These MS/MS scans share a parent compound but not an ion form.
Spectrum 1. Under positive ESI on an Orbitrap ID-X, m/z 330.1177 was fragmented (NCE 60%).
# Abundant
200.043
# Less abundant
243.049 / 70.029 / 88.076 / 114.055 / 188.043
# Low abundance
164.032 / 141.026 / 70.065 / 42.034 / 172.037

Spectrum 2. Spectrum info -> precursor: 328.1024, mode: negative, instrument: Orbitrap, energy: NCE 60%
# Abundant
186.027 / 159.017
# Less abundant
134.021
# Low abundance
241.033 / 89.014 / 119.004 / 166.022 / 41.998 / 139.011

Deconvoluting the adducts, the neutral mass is 329.1104 from 330.1177 as [M+H]+, 329.1097 from 328.1024 as [M-H]-.
{"formula": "C13H14F3N5O2", "smiles": "O=C(NCc1nnc2cc(C(F)(F)F)ccn12)N1CCOCC1"}
